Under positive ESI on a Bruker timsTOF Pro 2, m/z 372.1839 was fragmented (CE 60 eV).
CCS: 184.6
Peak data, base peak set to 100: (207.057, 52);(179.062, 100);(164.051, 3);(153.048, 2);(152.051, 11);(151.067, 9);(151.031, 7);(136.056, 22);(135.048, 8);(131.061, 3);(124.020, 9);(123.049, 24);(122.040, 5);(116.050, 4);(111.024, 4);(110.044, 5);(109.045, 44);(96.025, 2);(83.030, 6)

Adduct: [M+H]+
Formula: C19H22FN5O2
Smiles: O=C(c1cc(N2CCNC2=O)ccc1F)N1CCC(Cc2ncc[nH]2)CC1
